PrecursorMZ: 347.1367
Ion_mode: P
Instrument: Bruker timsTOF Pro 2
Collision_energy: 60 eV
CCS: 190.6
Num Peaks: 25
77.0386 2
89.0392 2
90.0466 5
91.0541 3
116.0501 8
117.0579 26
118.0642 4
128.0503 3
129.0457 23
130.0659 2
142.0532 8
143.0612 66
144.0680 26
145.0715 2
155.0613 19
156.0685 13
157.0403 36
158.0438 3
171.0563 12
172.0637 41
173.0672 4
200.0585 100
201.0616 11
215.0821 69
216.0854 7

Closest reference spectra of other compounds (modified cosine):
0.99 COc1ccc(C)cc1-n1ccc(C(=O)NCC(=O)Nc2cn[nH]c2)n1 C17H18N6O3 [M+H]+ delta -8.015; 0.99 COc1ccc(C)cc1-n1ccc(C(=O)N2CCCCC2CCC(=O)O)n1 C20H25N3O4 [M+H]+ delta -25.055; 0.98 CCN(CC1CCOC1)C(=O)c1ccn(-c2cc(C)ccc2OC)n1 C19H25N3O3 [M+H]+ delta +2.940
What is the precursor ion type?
[M+H]+
MolecularFormula:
C16H18N4O5
Q: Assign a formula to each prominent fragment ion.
215.0821 C12H11N2O2+, 200.0585 C11H8N2O2+, 172.0637 C10H8N2O+, 171.0563 C10H7N2O+, 156.0685 C10H8N2+, 155.0613 C10H7N2+, 143.0612 C9H7N2+, 142.0532 C9H6N2+
Which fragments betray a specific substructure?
77.0386 = phenyl
Structure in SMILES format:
COc1ccc(C)cc1-n1ccc(C(=O)NCC(=O)NCC(=O)O)n1
